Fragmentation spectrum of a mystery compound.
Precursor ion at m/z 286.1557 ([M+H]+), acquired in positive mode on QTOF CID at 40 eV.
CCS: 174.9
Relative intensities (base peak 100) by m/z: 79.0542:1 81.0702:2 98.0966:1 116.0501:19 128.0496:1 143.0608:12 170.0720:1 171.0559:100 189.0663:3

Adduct [M+H]+ -> M = 286.1557 - 1.0073 = 285.1484 Da
Searched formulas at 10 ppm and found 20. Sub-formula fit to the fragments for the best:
C7H21FN7O2P +2.1 ppm, 99%
C16H19N3O2 +2.4 ppm, 100%
C14H24NO3P -3.4 ppm, 85%
C9H16FN9O +7.9 ppm, 91%
Fragment-based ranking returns C16H19N3O2; error = +2.4 ppm, RDBE = 9.
Here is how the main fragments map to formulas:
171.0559 C10H7N2O+, loss of C6H13NO
143.0608 C9H7N2+, loss of C7H13NO2
The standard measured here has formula C16H19N3O2 and structure O=C(NCC1(CO)CCC1)c1c[nH]c(-c2ccccc2)n1.
